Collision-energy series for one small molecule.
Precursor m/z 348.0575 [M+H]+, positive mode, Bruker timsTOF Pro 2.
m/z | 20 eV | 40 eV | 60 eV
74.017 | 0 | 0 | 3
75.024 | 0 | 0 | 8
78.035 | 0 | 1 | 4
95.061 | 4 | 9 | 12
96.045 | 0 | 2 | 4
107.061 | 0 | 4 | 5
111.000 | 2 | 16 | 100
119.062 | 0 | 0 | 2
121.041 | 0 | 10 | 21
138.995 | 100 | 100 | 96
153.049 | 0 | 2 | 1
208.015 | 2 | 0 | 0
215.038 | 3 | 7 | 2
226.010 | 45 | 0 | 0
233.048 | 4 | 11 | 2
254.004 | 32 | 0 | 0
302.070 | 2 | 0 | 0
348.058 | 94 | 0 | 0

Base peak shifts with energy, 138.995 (C7H4ClO+) first, then 111.000 (C4H3N2S+) at the top of the ramp.
1. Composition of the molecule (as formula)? C16H14ClN3O2S
2. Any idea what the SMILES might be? O=C(Nc1cccnc1)C1CSCN1C(=O)c1ccc(Cl)cc1
